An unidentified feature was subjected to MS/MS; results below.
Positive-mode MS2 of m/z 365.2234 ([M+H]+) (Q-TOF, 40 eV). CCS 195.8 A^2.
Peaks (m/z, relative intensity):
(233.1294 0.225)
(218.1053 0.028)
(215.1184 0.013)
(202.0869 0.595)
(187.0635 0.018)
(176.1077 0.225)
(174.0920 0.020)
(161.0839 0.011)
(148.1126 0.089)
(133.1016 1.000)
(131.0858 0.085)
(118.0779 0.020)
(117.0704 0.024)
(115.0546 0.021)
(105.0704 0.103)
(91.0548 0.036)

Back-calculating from [M+H]+, 365.2234 - 1.0073 yields a neutral mass of 364.2161 Da.
Accurate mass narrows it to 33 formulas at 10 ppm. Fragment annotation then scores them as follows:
C20H29FN2O3 -0.3 ppm, 100%
C23H28N2O2 +2.9 ppm, 100%
C20H32N2O2S -6.4 ppm, 100%
Candidate C23H28N2O2 preferred (+2.9 ppm, RDBE 11); candidates such as C20H29FN2O3 achieve the same coverage only with more heteroatom kinds.
Fragment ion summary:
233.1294 C13H17N2O2+, loss of C10H12
202.0869 C12H12NO2+, loss of C11H17N
176.1077 C11H14NO+, loss of C12H15NO
133.1016 C10H13+, loss of C13H16N2O2
105.0704 C8H9+, loss of C15H20N2O2
The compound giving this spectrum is N-[1-(2,5-dimethylphenyl)ethyl]-N,1,3,3-tetramethyl-2-oxo-2,3-dihydro-1H-indole-5-carboxamide, C23H28N2O2, SMILES Cc1ccc(C)c(C(C)N(C)C(=O)c2ccc3c(c2)C(C)(C)C(=O)N3C)c1.
